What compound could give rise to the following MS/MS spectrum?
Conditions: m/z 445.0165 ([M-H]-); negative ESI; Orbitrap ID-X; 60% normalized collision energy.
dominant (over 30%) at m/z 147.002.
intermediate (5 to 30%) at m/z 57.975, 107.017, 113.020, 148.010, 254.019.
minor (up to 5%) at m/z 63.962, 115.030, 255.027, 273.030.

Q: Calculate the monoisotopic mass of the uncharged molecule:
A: 446.0240
Q: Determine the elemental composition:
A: C17H16F2N2O4S3
Q: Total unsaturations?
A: 10
Q: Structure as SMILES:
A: CCCS(=O)(=O)c1nc2ccc(NS(=O)(=O)Cc3cc(F)cc(F)c3)cc2s1
Q: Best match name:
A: 1-(3,5-DIFLUOROPHENYL)-N-[2-(PROPANE-1-SULFONYL)-1,3-BENZOTHIAZOL-6-YL]METHANESULFONAMIDE
